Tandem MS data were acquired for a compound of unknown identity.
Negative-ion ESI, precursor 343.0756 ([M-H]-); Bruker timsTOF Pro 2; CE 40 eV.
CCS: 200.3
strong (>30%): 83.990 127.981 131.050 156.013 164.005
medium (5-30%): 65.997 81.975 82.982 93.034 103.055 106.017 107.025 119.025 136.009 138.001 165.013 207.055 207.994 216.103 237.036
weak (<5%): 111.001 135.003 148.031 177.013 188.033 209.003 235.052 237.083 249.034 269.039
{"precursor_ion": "C17H15N2O4S-", "fragments": "156.013 C6H6NO2S-; 131.050 C9H7O-; 127.981 C4H2NO2S-", "formula": "C17H16N2O4S", "rdbe": "11", "groups": "ester, amide, benzene ring, thiazole", "name": "ethyl 2-{[(2H-chromen-3-yl)formamido]methyl}-1,3-thiazole-4-carboxylate", "smiles": "CCOC(=O)c1csc(CNC(=O)C2=Cc3ccccc3OC2)n1"}
